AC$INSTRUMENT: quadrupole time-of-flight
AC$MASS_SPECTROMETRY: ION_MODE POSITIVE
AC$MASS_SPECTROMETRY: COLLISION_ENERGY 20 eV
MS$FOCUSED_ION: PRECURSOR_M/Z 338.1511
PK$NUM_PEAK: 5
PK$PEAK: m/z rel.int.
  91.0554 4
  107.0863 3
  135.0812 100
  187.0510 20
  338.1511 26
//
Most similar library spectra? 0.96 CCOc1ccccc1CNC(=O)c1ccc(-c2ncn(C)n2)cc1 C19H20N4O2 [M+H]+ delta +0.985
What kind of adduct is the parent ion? [M+H]+
Formulas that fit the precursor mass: C14H22F3N3OS (+0.8 ppm), C19H19N3O3 (+3.5 ppm), C15H25ClFNO4 (-5.3 ppm), C19H22ClF2N (+8.7 ppm); 48 CHNOPSFCl formulas within 10 ppm
Give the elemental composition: C19H19N3O3
For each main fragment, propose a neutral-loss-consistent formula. 187.0510 C10H7N2O2+, 135.0812 C9H11O+, 91.0554 C7H7+
Double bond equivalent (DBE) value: 12
Moieties: amide; benzene ring; pyridine
Translate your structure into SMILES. CCOc1ccccc1CNC(=O)c1c(-c2ccccn2)noc1C
